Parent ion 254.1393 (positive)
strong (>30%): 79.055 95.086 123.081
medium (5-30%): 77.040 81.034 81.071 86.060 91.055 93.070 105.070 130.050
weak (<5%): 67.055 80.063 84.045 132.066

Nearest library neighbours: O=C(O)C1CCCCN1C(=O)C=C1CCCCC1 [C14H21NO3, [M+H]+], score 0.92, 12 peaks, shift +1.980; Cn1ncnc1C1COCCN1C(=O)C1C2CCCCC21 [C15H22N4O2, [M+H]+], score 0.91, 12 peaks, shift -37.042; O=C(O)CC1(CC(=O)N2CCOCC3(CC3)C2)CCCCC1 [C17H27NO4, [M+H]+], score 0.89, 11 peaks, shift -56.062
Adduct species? [M+H]+
Monoisotopic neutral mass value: 253.1314
Based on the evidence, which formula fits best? C13H19NO4
Canonical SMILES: O=C(O)C1CN(C(=O)C2C3CCCCC32)CCO1
Instrument: Bruker timsTOF Pro 2
Which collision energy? 40 eV
Collision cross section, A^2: 155.7
